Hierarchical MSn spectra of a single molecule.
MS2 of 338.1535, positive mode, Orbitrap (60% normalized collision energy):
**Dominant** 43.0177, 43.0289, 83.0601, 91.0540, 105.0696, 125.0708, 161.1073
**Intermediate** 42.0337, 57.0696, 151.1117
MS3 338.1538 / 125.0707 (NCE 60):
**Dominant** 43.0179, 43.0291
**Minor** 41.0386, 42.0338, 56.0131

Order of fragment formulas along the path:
C16H24N3O3S+, minus C10H15NO2S gives C6H9N2O+
Adduct	[M+H]+
Formula	C16H23N3O3S
Smiles	Cc1nc(C(C)(C)NS(=O)(=O)c2ccc(C(C)(C)C)cc2)no1
